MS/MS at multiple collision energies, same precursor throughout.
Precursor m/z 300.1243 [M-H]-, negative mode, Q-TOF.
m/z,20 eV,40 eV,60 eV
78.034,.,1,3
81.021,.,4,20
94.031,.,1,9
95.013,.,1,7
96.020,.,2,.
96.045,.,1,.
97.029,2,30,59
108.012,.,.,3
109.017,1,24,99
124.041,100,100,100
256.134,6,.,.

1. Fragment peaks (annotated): 124.041 C6H6NO2-, 109.017 C5H3NO2-, 97.029 C5H5O2-
2. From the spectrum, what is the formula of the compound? C17H19NO4
3. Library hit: 5-{methyl[1-(4-methylphenyl)propan-2-yl]carbamoyl}furan-2-carboxylic acid
4. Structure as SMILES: Cc1ccc(CC(C)N(C)C(=O)c2ccc(C(=O)O)o2)cc1
